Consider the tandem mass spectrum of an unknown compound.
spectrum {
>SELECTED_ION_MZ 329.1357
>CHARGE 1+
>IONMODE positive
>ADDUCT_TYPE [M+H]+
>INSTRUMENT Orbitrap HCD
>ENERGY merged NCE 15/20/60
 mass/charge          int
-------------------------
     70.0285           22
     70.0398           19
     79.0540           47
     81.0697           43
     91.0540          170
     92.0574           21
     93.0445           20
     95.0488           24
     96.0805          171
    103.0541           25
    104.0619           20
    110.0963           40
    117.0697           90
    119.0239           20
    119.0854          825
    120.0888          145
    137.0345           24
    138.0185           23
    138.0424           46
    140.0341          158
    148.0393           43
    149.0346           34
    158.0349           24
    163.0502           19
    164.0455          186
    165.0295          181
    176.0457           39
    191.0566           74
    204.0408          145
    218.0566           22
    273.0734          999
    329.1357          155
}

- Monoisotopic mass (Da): 328.1284
- Any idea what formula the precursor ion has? C15H17N6O3+
- Neutral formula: C15H16N6O3
- Ring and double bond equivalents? 11
- Give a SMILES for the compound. CC(C)(C)OC(=O)c1ccc(-n2[nH]cc(-n3ccnn3)c2=O)nc1
- Name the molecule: IOX4
